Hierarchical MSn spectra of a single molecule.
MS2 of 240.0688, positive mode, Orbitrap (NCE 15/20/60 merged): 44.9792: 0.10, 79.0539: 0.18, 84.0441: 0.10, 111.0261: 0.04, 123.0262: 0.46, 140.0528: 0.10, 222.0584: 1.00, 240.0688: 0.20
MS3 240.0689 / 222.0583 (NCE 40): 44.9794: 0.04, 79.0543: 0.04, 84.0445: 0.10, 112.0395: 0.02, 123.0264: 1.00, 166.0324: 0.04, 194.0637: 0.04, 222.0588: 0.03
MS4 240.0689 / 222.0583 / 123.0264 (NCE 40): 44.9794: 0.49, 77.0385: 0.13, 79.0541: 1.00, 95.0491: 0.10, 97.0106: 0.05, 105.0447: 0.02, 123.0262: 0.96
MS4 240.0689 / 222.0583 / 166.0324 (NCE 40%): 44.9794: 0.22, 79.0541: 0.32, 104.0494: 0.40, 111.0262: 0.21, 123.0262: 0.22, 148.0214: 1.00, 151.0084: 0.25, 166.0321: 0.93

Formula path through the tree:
C11H14NO3S+, minus H2O gives C11H12NO2S+, minus C4H5NO2 gives C7H7S+
C11H14NO3S+, minus H2O gives C11H12NO2S+, minus C3H4O gives C8H8NOS+
{"adduct": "[M+H]+", "formula": "C11H13NO3S", "smiles": "O=C(O)CCC(=O)N1CCc2sccc2C1"}
